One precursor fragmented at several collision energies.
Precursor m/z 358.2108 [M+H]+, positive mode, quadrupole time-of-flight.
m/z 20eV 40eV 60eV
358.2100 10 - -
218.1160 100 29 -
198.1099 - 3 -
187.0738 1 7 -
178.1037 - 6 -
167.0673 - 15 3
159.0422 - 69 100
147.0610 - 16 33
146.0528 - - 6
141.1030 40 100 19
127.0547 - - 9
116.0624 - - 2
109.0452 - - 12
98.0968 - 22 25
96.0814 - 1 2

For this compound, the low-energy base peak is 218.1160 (C11H15F3N+) and the high-energy base peak is 159.0422 (C8H6F3+).
Fragments: 218.1160 C11H15F3N+; 159.0422 C8H6F3+; 141.1030 C7H13N2O+; 109.0452 C7H6F+; 98.0968 C6H12N+
Formula: C18H26F3N3O
Smiles: CC(Cc1ccccc1C(F)(F)F)N(C)C(=O)NCC1CCNCC1
